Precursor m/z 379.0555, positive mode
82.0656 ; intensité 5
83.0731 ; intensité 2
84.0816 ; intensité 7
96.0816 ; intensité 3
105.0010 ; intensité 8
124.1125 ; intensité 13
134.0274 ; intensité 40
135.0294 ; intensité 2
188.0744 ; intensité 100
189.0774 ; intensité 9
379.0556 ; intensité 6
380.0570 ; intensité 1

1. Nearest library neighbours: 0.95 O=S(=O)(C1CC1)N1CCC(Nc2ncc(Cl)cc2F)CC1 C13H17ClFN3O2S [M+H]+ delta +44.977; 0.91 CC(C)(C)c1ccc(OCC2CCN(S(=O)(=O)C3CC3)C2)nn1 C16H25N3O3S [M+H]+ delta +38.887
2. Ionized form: [M+H]+
3. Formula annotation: C14H19ClN2O4S2
4. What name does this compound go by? 2-chloro-N-[(3R)-1-(cyclopropanesulfonyl)piperidin-3-yl]benzene-1-sulfonamide
5. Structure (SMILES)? O=S(=O)(NC1CCCN(S(=O)(=O)C2CC2)C1)c1ccccc1Cl
6. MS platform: Bruker timsTOF Pro 2
7. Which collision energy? stepped 20/40/60 eV
8. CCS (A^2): 175.8
